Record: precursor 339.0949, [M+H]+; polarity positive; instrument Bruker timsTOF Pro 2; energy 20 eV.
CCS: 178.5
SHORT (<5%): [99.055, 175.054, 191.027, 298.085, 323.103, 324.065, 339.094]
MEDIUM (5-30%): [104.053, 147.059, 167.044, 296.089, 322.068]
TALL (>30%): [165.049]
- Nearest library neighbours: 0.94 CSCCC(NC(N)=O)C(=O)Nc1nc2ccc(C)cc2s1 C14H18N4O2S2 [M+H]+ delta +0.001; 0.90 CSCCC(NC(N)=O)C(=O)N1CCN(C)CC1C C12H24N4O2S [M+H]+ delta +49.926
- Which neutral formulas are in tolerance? C14H18N4O2S2 (+1.5 ppm), C10H15F5N2O5 (-7.4 ppm), C9H16FN6O5P (-8.2 ppm); 101 CHNOPSFCl formulas within 10 ppm
- Which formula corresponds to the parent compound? C14H18N4O2S2
- Determine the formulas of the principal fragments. 322.068 C14H16N3O2S2+, 296.089 C13H18N3OS2+, 191.027 C9H7N2OS+, 175.054 C6H11N2O2S+, 165.049 C8H9N2S+, 147.059 C5H11N2OS+, 104.053 C4H10NS+
- What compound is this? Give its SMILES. c1ccc(C)c2nc(NC(=O)C(CCSC)NC(N)=O)sc12
- Proper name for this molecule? 2-(carbamoylamino)-N-(4-methyl-1,3-benzothiazol-2-yl)-4-(methylsulfanyl)butanamide
